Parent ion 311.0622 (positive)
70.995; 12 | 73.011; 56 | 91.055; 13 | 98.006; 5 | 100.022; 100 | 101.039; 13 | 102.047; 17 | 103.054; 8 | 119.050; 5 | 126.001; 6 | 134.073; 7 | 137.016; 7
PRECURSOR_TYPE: [M+H]+
What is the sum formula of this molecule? C14H15ClN2O2S
Diagnostic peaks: 91.055 = benzyl/tropylium
Suggested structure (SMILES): COCC(NC(=O)c1scnc1C)c1ccc(Cl)cc1
Instrument: Bruker timsTOF Pro 2
CE: 60 eV
CCS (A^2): 178.9
